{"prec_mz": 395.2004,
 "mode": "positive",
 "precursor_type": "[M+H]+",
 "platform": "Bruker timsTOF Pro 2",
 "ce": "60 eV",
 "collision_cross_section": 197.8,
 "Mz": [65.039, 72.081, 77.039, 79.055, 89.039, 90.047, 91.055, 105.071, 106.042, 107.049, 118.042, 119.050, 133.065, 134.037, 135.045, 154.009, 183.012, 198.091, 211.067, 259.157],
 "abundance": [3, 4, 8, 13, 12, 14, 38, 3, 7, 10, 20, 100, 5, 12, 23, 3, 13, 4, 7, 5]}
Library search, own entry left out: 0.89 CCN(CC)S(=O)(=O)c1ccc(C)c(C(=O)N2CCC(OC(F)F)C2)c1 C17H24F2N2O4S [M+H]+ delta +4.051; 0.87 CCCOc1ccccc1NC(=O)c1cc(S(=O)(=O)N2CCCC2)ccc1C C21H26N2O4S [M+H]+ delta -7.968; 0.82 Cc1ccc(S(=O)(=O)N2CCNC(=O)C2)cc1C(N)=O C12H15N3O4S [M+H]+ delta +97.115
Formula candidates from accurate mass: C18H24F2N6O2 (+0.6 ppm), C20H30N2O4S (+1.3 ppm), C12H26N8O7 (+1.7 ppm), C15H25F3N6O3 (-2.3 ppm); 86 CHNOPSFCl formulas within 10 ppm
Molecular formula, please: C20H30N2O4S
Any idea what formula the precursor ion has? C20H31N2O4S+
Predicted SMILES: CCN(CC)S(=O)(=O)c1ccc(C)c(C(=O)N2CCC3(CCCOC3)C2)c1
